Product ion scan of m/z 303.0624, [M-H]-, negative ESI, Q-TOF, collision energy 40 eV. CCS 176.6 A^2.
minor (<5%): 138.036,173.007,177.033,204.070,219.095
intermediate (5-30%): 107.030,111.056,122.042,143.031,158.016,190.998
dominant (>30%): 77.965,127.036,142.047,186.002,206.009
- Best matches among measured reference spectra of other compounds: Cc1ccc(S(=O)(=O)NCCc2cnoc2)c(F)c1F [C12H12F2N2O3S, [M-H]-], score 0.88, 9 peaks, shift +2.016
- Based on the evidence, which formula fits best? C12H14F2N2O3S
- Assigned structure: Cc1cc(F)c(S(=O)(=O)NC2CC(=O)N(C)C2)cc1F
